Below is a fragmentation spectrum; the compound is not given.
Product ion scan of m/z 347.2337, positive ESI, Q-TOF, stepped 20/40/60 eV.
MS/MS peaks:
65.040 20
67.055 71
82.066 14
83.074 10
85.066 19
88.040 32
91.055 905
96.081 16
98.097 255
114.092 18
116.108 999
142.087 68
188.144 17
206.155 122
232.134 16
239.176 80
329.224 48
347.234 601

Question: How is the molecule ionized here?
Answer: [M+H]+
Question: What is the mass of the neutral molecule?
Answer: 346.2256
Question: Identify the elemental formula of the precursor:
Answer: C20H31N2O3+
Question: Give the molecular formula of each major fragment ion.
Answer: 239.176 C13H23N2O2+, 206.155 C13H20NO+, 116.108 C6H14NO+, 98.097 C6H12N+, 91.055 C7H7+
Question: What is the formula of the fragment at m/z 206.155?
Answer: C13H20NO+
Question: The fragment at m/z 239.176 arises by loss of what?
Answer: C7H8O
Question: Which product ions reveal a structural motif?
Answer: 91.055 = benzyl/tropylium
Question: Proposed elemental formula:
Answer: C20H30N2O3
Question: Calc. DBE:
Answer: 7
Question: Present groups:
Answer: alcohol, urea, benzene ring
Question: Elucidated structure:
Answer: CN(CC1CC(O)C1)C(=O)NC1CC(OCc2ccccc2)C1(C)C
